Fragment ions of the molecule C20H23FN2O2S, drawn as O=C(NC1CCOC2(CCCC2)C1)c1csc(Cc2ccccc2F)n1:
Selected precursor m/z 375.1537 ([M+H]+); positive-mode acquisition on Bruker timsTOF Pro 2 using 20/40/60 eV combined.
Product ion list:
79.0545:121 93.0701:182 95.0858:169 109.0451:98 121.1015:163 139.1121:183 152.0095:175 220.0232:999 237.0499:753 238.0477:140 293.0762:150 375.1544:127
CCS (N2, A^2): 192.6
